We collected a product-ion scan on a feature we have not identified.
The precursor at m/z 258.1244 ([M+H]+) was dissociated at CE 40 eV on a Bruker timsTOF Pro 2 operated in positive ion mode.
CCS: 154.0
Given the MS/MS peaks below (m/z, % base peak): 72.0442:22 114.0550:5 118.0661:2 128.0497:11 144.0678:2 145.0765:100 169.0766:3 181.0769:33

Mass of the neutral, [M+H]+ basis: 258.1244 - 1.0073 = 257.1171 Da
With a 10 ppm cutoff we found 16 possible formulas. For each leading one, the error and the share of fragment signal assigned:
C11H16FN3O3 -1.7 ppm, 35%
C14H15N3O2 +2.7 ppm, 100%
C12H20NO3P -3.7 ppm, 17%
C13H20ClNO2 -4.4 ppm, 15%
C7H12FN9O +8.7 ppm, 97%
Fragment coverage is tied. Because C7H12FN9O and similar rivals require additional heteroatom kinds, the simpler C14H15N3O2 is chosen (+2.7 ppm; RDBE 9).
Top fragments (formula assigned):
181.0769 C12H9N2+, loss of C2H7NO2
145.0765 C9H9N2+, loss of C5H7NO2
128.0497 C9H6N+, loss of C5H10N2O2
114.0550 C5H8NO2+, loss of C9H8N2
72.0442 C3H6NO+, loss of C11H10N2O
Fragmentation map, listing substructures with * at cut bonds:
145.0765 *Nc1cccc2cccnc12
128.0497 *c1cccc2cccnc12
114.0550 *C(=O)CCNC(C)=O
72.0442 *CNC(C)=O
Top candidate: 3-acetamido-N-(quinolin-8-yl)propanamide, C14H15N3O2, SMILES CC(=O)NCCC(=O)Nc1cccc2cccnc12
